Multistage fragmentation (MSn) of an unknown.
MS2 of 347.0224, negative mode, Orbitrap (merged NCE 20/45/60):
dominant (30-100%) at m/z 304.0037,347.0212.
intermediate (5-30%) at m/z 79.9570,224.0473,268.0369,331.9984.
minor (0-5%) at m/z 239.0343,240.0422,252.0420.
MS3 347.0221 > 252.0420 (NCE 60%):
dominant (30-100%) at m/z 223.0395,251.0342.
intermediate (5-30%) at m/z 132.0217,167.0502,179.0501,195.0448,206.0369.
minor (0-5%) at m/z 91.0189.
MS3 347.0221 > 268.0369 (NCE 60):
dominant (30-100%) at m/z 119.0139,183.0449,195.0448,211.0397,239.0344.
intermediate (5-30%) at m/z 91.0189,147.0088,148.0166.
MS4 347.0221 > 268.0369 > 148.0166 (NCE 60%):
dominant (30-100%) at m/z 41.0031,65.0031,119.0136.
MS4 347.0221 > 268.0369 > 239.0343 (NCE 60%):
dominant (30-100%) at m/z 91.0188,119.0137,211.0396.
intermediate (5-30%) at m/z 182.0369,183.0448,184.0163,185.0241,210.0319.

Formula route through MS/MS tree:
C16H11O7S- -(CH3O3S)-> C15H8O4-
Q: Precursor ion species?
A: [M-H]-
Q: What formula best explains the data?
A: C16H12O7S
Q: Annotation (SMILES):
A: COc1ccc(-c2coc3cc(O)ccc3c2=O)cc1S(=O)(=O)O
